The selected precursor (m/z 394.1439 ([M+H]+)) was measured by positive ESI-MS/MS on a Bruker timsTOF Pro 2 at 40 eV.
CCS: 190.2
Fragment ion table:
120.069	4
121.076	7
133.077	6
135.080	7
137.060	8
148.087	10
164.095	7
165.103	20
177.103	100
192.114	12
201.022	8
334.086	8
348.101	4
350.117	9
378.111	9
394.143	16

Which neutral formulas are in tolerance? C13H18F3N7O4 (-1.6 ppm), C18H23N3O5S (+2.0 ppm), C19H24FN3OS2 (+5.4 ppm); 129 CHNOPSFCl formulas within 10 ppm. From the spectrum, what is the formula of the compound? C18H23N3O5S. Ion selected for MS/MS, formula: C18H24N3O5S+. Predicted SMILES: COc1ccc(S(=O)(=O)NCc2ccc(N3CCOCC3)nc2)cc1OC.
